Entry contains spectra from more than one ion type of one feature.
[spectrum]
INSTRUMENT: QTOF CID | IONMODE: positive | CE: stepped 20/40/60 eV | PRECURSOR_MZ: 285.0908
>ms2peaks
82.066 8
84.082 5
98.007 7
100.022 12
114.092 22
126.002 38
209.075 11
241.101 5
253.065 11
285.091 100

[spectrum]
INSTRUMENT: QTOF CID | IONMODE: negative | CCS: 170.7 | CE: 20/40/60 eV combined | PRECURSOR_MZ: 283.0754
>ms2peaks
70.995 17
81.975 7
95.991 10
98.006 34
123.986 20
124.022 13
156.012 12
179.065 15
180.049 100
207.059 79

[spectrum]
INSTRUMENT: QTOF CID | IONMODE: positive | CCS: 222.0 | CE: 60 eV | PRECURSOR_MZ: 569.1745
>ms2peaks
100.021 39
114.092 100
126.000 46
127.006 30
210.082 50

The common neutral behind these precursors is 284.0835 from 285.0908 as [M+H]+, 284.0827 from 283.0754 as [M-H]-, 284.0836 from 569.1745 as [2M+H]+.
FORMULA: C12H16N2O4S
FRAGMENTS: from the [M+H]+ precursor, 253.065 C11H13N2O3S+, 209.075 C10H13N2OS+, 126.002 C5H4NOS+, 114.092 C6H12NO+, 100.022 C4H6NS+
SMILES: C1CCN(C(=O)c2scnc2C)C1(COC)C(=O)O
NAME: 2-(methoxymethyl)-1-(4-methyl-1,3-thiazole-5-carbonyl)pyrrolidine-2-carboxylic acid
